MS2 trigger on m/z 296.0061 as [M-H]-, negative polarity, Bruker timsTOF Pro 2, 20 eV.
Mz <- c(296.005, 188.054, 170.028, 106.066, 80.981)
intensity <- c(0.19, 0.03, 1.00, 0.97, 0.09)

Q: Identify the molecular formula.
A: C12H11NO4S2
Q: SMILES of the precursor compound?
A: Cc1cccc(NS(=O)(=O)c2cc(C(=O)O)cs2)c1
